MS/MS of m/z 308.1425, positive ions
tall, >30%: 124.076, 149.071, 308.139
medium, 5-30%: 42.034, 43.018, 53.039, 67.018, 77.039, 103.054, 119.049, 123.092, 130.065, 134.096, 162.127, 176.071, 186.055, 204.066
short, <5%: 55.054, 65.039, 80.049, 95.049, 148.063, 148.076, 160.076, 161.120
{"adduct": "[M+H]+", "candidate_formulas": "C15H21N3O2S (-0.7 ppm), C23H17N (-2.9 ppm), C8H21N9S2 (-3.0 ppm), C10H21F4N3OS (+3.5 ppm); 15 CHNOPSFCl formulas within 5 ppm", "formula": "C15H21N3O2S", "fragments": "176.071 C10H10NO2+, 149.071 C8H9N2O+, 124.076 C7H10NO+", "smiles": "Cc1nc(-c2c[nH]c(C(=O)NC(C)(C)C(C)(C)O)c2)cs1", "instrument": "Orbitrap ID-X, MSn scans merged into one pseudo-MS2", "collision_energy": "NCE 20/40/45/60 merged"}
